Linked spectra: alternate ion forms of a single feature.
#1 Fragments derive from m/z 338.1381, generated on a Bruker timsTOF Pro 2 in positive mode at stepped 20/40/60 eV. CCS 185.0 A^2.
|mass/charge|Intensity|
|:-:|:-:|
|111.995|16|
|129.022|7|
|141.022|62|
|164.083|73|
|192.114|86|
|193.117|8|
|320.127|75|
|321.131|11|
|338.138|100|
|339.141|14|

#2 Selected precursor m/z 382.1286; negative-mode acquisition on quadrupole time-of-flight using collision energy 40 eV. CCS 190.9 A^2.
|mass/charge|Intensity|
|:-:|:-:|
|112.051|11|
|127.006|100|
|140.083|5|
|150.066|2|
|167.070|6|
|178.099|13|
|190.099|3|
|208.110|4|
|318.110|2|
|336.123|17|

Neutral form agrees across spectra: 337.1308 from 338.1381 as [M+H]+; 337.1304 from 382.1286 as [M+HCOO]-.
1. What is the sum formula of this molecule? C15H20ClN5O2
2. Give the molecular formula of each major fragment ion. from the [M+HCOO]- precursor, 336.123 C15H19ClN5O2-; 178.099 C9H12N3O-; 140.083 C6H10N3O-; 127.006 C5H4ClN2-; 112.051 C4H6N3O-
3. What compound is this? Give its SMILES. C1C(c2n[nH]c(=O)n2CC)CC(CNc2ccc(Cl)cn2)C1O
